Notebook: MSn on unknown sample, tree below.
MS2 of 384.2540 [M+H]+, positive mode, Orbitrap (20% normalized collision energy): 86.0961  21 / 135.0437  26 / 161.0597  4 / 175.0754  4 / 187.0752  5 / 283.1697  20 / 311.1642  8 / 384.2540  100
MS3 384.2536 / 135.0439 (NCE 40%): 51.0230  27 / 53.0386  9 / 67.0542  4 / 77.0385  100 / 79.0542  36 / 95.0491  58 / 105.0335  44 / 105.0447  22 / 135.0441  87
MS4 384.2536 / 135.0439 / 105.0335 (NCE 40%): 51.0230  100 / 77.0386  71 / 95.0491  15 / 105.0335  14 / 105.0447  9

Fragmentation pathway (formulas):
C24H34NO3+, minus C16H27NO gives C8H7O2+, minus CH2O gives C7H5O+
{"formula": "C24H33NO3", "smiles": "CC(C)CNC(=O)C=CC=CCCCCCCC=Cc1ccc2c(c1)OCO2", "name": "guineensine", "main_genus": "Piper"}
